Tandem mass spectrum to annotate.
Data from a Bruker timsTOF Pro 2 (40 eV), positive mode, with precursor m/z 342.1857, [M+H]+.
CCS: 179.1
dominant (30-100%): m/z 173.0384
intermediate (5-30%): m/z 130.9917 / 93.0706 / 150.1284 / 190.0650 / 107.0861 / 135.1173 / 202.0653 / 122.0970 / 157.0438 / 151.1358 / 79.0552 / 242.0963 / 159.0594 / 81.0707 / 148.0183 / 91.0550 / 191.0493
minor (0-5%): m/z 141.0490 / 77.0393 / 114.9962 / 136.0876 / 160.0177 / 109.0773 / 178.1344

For [M+H]+ the neutral molecule weighs 342.1857 - 1.0073 = 341.1784.
A 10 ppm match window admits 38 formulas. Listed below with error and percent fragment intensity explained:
C14H21F2N7O +2.5 ppm, 85%
C16H27N3O3S +3.3 ppm, 99%
C10H28N7O2PS +6.3 ppm, 93%
C9H24FN9O2S +7.8 ppm, 94%
Assigned: C16H27N3O3S; ppm error +3.3; rings + double bonds 5.
Here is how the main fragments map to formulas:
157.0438 C6H9N2OS+, loss of C10H19NO2
151.1358 C10H17N+, loss of C6H11N2O3S
150.1284 C10H16N+, loss of C6H12N2O3S
135.1173 C10H15+, loss of C6H13N3O3S
130.9917 C3H3N2O2S+, loss of C13H25NO
122.0970 C8H12N+, loss of C8H16N2O3S
107.0861 C8H11+, loss of C8H17N3O3S
93.0706 C7H9+, loss of C9H19N3O3S
79.0552 C6H7+, loss of C10H21N3O3S
Proposed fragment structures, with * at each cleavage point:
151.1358 *C1CCCCC1C1CCCN1*
150.1284 *C1CCCCC1C1CCCN1*
130.9917 *n1cnc(S(*)(=O)=O)c1
79.0552 *C1CCCCC1*
Compound: CC(C)n1cnc(S(=O)(=O)N2CCCC2C2CCCCC2O)c1; Formula: C16H27N3O3S
